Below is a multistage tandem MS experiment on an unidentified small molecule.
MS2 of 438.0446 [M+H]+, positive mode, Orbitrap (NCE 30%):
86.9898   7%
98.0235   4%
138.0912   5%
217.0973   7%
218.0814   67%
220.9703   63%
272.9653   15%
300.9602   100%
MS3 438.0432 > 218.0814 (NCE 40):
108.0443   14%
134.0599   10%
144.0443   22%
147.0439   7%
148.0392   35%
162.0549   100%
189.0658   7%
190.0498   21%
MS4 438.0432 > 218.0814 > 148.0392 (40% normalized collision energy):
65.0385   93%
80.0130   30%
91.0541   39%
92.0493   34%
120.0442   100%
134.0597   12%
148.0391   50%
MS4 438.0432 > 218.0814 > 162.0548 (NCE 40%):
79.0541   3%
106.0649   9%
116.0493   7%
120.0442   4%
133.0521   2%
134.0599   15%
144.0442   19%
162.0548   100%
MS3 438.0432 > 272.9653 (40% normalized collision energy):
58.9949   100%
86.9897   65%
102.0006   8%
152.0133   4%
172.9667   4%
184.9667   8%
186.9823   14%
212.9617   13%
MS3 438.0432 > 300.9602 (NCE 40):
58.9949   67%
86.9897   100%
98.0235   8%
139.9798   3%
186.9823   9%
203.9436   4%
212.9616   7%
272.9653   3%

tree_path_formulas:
C19H18Cl2N3O3S+ -(C7H6Cl2N2S)-> C12H12NO3+ -(C4H6O)-> C8H6NO2+
C19H18Cl2N3O3S+ -(C7H6Cl2N2S)-> C12H12NO3+ -(C3H4O)-> C9H8NO2+
C19H18Cl2N3O3S+ -(C9H11NO2)-> C10H7Cl2N2OS+
C19H18Cl2N3O3S+ -(C8H11NO)-> C11H7Cl2N2O2S+
{"formula": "C19H17Cl2N3O3S", "smiles": "CCOc1ccc(NC(=O)C2CC(=O)N=C(Nc3ccc(Cl)c(Cl)c3)S2)cc1"}
